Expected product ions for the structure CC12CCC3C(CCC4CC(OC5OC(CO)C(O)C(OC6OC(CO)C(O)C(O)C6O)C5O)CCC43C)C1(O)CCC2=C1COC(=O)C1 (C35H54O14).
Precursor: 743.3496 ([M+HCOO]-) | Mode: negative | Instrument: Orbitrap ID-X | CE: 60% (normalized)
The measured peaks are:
ABUNDANT	59.0135 [C2H3O2-] 71.0135 [C3H3O2-] 73.0291 [C3H5O2-] 85.0292 [C4H5O2-] 101.0241 [C4H5O3-] 113.0242 [C5H5O3-]
LESS ABUNDANT	55.0186 [C3H3O-] 83.0136 [C4H3O2-] 87.0086 [C3H3O3-] 89.0241 [C3H5O3-] 95.0135 [C5H3O2-] 97.0292 [C5H5O2-] 99.0084 [C4H3O3-] 309.2205 [C22H29O-] 311.2365 [C22H31O-] 373.2371 [C23H33O4-]
